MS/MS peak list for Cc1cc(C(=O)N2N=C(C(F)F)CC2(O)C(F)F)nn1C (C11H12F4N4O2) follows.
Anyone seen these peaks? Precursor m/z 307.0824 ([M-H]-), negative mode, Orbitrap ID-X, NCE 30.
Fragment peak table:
239.064,999 267.070,60 [C11H9F2N4O2-] 118.011,50 [C4H2F2NO-]
219.069,42 [C10H8FN4O-] 117.015,35 171.056,32
250.039,29 167.023,20 [C5H3F4N2-]
